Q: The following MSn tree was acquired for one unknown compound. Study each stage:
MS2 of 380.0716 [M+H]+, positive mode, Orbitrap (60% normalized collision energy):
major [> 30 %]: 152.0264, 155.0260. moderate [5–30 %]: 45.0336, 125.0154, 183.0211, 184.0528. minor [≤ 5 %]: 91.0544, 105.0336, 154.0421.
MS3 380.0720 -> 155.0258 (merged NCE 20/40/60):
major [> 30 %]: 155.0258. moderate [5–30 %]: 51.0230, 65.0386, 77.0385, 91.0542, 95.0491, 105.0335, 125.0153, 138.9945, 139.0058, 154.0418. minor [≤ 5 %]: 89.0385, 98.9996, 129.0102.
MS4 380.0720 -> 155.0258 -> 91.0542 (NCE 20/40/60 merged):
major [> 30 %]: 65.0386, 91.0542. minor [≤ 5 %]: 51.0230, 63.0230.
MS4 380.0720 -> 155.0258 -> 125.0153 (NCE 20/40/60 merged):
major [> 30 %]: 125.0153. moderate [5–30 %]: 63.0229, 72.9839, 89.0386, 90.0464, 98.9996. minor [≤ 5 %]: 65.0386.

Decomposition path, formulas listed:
C18H19ClNO4S+ -(C10H11NO3S)-> C8H8ClO+ -(CHClO)-> C7H7+
C18H19ClNO4S+ -(C10H11NO3S)-> C8H8ClO+ -(CH2O)-> C7H6Cl+
FORMULA: C18H18ClNO4S
SMILES: COC(=O)C(c1ccccc1Cl)N1CCc2sc(OC(C)=O)cc2C1
NAME: vicagrel
